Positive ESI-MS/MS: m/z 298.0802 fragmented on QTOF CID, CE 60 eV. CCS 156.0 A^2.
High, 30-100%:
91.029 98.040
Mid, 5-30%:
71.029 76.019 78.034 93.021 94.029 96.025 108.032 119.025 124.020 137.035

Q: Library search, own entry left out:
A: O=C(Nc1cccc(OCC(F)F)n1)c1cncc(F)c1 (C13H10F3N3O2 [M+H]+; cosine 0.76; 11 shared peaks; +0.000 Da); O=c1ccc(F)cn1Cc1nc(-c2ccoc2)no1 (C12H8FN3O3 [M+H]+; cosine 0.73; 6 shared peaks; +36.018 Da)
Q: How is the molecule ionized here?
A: [M+H]+
Q: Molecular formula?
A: C13H10F3N3O2
Q: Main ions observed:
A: 98.040 C5H5FN+, 96.025 C5H3FN+, 91.029 C5H3N2+
Q: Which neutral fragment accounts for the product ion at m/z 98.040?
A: C8H6F2N2O2
Q: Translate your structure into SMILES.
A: O=C(Nc1cccc(OCC(F)F)n1)c1ccncc1F
